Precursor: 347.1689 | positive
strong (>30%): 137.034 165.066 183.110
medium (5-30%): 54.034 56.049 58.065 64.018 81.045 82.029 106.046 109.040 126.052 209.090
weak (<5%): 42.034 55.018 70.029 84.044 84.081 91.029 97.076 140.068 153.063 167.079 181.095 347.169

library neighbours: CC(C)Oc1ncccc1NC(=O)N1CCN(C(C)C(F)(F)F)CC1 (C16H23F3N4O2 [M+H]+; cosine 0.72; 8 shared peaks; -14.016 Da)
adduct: [M+H]+
formula: C15H21F3N4O2
fragments: 183.110 C7H14F3N2+; 165.066 C8H9N2O2+; 137.034 C6H5N2O2+; 126.052 C4H7F3N+; 81.045 C4H5N2+
rdbe: 6
smiles: CCOc1ncccc1NC(=O)N1CCN(CC(F)(F)F)C(C)C1
instrument: Orbitrap ID-X, MSn scans merged into one pseudo-MS2
collision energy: merged NCE 20/30/40/60
